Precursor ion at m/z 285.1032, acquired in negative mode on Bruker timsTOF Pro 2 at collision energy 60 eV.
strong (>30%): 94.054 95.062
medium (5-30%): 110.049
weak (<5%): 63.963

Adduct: [M-H]-
Formula: C11H18N4O3S
Smiles: C(C(=O)NC1CC1)N(C)S(=O)(=O)c1c(C)n[nH]c1C
